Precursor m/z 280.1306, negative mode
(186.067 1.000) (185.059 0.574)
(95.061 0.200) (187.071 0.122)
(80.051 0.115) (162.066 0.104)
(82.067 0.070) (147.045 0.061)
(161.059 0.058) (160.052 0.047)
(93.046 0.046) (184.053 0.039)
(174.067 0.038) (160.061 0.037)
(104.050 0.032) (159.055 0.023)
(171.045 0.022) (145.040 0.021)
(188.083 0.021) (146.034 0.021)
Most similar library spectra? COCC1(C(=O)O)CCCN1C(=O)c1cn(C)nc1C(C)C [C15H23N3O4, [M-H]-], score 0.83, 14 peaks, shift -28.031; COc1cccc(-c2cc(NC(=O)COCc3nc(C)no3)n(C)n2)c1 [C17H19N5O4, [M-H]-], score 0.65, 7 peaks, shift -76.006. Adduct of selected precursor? [M-H]-. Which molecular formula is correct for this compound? C13H19N3O4. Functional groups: carboxylic acid, amide, methoxy, pyrrolidine, pyrazole. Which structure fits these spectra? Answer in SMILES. C1CCC(COC)(C(=O)O)N1C(=O)c1cn(C)nc1C. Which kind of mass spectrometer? Bruker timsTOF Pro 2. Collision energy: 60 eV. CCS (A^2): 163.7.
